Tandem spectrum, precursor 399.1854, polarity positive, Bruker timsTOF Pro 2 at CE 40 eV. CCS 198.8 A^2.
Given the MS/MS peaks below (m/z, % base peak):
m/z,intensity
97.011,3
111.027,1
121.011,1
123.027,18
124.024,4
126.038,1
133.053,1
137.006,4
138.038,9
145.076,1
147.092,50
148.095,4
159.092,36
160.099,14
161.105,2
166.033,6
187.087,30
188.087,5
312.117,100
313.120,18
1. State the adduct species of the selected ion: [M+H]+
2. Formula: C21H26N4O2S
3. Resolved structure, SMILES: CCc1nc2ccccc2n1CC(=O)NCC(c1cccs1)N1CCOCC1
